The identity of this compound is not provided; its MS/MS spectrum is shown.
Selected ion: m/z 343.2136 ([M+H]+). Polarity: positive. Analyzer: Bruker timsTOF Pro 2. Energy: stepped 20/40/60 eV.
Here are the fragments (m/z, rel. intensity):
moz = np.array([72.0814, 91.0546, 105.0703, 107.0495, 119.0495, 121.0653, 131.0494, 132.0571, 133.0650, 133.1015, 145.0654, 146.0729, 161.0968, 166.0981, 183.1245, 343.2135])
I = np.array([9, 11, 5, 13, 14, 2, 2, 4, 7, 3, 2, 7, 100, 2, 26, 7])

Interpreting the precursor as [M+H]+ gives M = 343.2136 - 1.0073, i.e. 342.2063 Da.
Of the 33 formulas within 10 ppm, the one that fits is C19H26N4O2 (+2.2 ppm, RDBE 9).
Working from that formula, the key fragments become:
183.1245 C8H15N4O+, loss of C11H12O
161.0968 C11H13O+, loss of C8H14N4O
146.0729 C8H8N3+, loss of C11H19NO2
133.0650 C9H9O+, loss of C10H18N4O
119.0495 C8H7O+, loss of C11H20N4O
107.0495 C7H7O+, loss of C12H20N4O
105.0703 C8H9+, loss of C11H18N4O2
91.0546 C7H7+, loss of C12H20N4O2; benzyl/tropylium
72.0814 C4H10N+, loss of C15H17N3O2
Fragmentation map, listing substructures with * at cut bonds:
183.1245 *NC(=O)c1ccn(CCN(C)C)n1
161.0968 *C1CC(C)(C)Oc2ccccc21
133.0650 *c1ccccc1OC(*)(C)C
72.0814 *CCN(C)C
Output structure CN(C)CCn1ccc(C(=O)NC2CC(C)(C)Oc3ccccc32)n1, formula C19H26N4O2.
